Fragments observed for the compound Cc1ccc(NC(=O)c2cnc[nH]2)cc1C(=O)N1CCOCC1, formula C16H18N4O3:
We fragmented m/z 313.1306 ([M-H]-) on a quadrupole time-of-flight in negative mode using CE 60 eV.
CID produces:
106.0667/100
67.0313/42
150.0564/39
219.1142/8
175.0868/8
104.0511/7
159.0559/5
157.0765/5
